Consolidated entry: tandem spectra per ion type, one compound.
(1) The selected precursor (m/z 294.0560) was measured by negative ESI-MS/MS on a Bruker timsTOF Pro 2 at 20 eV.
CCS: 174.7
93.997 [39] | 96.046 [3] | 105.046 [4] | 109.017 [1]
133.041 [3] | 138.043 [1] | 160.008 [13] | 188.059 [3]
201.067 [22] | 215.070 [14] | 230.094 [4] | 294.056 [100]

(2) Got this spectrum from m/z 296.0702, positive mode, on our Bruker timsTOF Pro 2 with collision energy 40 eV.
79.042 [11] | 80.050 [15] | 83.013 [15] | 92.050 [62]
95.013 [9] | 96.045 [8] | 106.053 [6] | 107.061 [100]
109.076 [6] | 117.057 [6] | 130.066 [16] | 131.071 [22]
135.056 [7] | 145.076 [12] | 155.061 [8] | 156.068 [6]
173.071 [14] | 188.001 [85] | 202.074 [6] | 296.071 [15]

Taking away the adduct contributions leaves 295.0633 from 294.0560 as [M-H]-, 295.0629 from 296.0702 as [M+H]+.
Formula: C12H13N3O4S
Fragments: from the [M+H]+ precursor, 188.001 C6H6NO4S+; 173.071 C10H9N2O+; 107.061 C6H7N2+; 92.050 C6H6N+; 80.050 C5H6N+
Smiles: CNS(=O)(=O)c1cc(C(=O)NCc2cccnc2)co1
Name: 5-(methylsulfamoyl)-N-[(pyridin-3-yl)methyl]furan-3-carboxamide
